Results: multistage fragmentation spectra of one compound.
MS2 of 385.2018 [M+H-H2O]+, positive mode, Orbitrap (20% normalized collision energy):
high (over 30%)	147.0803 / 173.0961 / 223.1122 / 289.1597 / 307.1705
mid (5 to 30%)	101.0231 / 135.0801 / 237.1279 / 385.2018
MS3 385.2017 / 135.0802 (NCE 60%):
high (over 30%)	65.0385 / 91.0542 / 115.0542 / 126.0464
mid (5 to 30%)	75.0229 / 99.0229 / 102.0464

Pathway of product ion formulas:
C23H29O5+, minus C14H18O4 gives C9H11O+
FORMULA: C23H30O6
NP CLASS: Terpenoids; Steroids; Pregnane steroids
SMILES: CC(=O)OCC(=O)C1(O)CCC2C3CCC4=CC(=O)C=CC4(C)C3C(O)CC21C
NAME: prednisolone acetate
